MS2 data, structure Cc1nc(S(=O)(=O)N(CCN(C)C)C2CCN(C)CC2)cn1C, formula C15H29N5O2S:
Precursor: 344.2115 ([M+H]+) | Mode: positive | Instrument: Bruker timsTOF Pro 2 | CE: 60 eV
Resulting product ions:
data <- data.frame(mz = c(67.0544, 70.0660, 72.0814, 82.0653, 83.0739, 96.0816, 98.0974, 159.0222),
  intensity = c(28, 343, 252, 79, 61, 182, 999, 35))
CCS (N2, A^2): 180.2
